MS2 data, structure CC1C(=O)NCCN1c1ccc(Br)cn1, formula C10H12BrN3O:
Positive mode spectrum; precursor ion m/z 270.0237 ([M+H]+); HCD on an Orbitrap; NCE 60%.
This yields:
70.0650 26 [C4H8N+]; 79.0416 21 [C5H5N+]; 93.0572 36; 119.0603 232 [C7H7N2+]; 120.0682 98 [C7H8N2+]; 155.9443 68 [C5H3BrN+]; 171.9757 87; 172.9711 40 [C5H6BrN2+]; 173.9550 235; 196.9710 49 [C7H6BrN2+]; 198.9865 999 [C7H8BrN2+]
